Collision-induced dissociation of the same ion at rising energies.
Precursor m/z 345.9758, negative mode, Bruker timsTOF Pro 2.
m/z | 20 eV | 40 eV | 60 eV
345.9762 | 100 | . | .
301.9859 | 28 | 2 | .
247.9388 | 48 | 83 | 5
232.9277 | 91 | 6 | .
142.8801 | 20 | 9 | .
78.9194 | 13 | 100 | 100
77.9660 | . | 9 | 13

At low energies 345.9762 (C12H13BrNO4S-) dominates the spectrum; 78.9194 (Br-) does so at high energies.
- By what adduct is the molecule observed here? [M-H]-
- Based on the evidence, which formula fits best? C12H14BrNO4S
- Resolved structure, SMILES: Cc1ccc(S(=O)(=O)NC2CC(C(=O)O)C2)c(Br)c1
